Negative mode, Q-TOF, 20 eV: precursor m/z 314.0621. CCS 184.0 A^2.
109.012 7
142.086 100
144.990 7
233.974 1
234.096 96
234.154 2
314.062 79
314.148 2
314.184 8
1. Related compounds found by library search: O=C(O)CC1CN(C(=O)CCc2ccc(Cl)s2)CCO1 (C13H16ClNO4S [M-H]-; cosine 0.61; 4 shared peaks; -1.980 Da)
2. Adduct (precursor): [M-H]-
3. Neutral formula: C14H18ClNO3S
4. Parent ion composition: C14H17ClNO3S-
5. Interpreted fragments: 234.096 C13H16NOS-; 144.990 C6H6ClS-; 142.086 C7H12NO2-; 109.012 C6H5S-
6. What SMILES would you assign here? OC(=O)C1CCCN(C(=O)CCc2cc(Cl)cs2)C1C
